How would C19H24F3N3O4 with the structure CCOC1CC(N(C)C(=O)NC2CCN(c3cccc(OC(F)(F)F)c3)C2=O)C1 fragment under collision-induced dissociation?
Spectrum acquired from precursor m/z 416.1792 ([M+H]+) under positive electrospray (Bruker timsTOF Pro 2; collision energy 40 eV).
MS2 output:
71.0494|50 84.0809|100 99.0806|77 112.1126|19 128.0708|81 130.1230|28 156.1020|13 158.0599|14 190.0478|30 244.0582|62 259.0690|36 287.0642|57
